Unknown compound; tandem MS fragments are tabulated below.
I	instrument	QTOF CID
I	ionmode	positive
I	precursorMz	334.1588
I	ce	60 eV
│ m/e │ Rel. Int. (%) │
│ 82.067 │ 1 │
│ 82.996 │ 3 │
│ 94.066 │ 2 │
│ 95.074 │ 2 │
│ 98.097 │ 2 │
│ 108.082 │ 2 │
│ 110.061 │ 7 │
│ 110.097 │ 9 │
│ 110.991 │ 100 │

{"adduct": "[M+H]+", "neutral_mass": "333.1511", "precursor_ion": "C17H24N3O2S+", "fragments": "110.991 C5H3OS+; 110.097 C7H12N+; 110.061 C6H8NO+", "formula": "C17H23N3O2S", "rdbe": "8", "groups": "amide; tertiary amine; piperidine; thiophene", "smiles": "C1(CNC(=O)c2cccs2)CCN(Cc2nc(C)c(C)o2)CC1", "name": "N-({1-[(4,5-dimethyl-1,3-oxazol-2-yl)methyl]piperidin-4-yl}methyl)thiophene-2-carboxamide"}
